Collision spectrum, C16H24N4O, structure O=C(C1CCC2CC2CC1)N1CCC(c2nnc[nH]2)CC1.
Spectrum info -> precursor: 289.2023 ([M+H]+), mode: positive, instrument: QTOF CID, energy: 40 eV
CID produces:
153.114 100
151.099 28
109.102 17
136.088 11
81.070 4
110.072 3
67.055 2
